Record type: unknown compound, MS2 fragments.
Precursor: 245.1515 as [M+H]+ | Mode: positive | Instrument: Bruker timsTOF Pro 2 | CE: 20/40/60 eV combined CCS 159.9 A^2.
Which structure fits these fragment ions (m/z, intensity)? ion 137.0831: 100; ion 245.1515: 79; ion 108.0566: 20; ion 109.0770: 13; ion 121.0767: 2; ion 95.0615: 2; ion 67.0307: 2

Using [M+H]+, the arithmetic 245.1515 - 1.0073 gives 244.1442 Da for M.
Searched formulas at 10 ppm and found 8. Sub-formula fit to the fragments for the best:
C9H17FN6O -2.3 ppm, 100%
C12H16N6 +2.4 ppm, 99%
C11H21ClN4 -5.1 ppm, 11%
C11H20N2O4 +7.8 ppm, 11%
Candidate C12H16N6 preferred (+2.4 ppm, RDBE 8); candidates such as C9H17FN6O achieve the same coverage only with more heteroatom kinds.
Here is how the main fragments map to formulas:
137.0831 C6H9N4+, loss of C6H8N2
109.0770 C6H9N2+, loss of C6H8N4
108.0566 C5H6N3+, loss of C7H11N3
Identified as Cc1cc(N2CCc3c(ncn3C)C2)nc(N)n1 (molecular formula C12H16N6).
